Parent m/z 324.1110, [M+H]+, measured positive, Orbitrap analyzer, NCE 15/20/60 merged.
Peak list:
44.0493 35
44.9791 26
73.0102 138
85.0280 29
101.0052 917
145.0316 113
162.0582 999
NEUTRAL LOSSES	C6H10O5 (an anhydrohexose) to 162.0582
FORMULA	C12H21NO7S
NAME	Entadamide-a-beta-d-glucopyranoside
SMILES	C1(O)C(CO)OC(OCCNC(=O)C=CSC)C(O)C1O
